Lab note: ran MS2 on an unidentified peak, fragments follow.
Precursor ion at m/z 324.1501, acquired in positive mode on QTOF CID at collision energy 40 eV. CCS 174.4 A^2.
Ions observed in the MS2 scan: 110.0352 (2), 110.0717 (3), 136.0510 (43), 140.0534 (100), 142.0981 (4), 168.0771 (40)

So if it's [M+H]+, the molecule itself is 324.1501 - 1.0073 = 323.1428 Da.
Elemental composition C14H21N5O2S (+3.8 ppm, RDBE 7), picked from 36 formulas within 10 ppm.
Peak-by-peak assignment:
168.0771 C7H10N3O2+, loss of C7H12N2S
142.0981 C6H12N3O+, loss of C8H10N2OS
140.0534 C7H10NS+, loss of C7H12N4O2
136.0510 C6H6N3O+, loss of C8H16N2OS
Proposed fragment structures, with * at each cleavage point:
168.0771 *C(=O)Nc1ccn(CCOC)n1
142.0981 *Nc1ccn(CCOC)n1
140.0534 *C(C)(C)c1nc(C)cs1
136.0510 *CCn1ccc(NC(*)=O)n1
We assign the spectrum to 3-[1-(2-methoxyethyl)-1H-pyrazol-3-yl]-1-[2-(4-methyl-1,3-thiazol-2-yl)propan-2-yl]urea, formula C14H21N5O2S, SMILES COCCn1ccc(NC(=O)NC(C)(C)c2nc(C)cs2)n1.
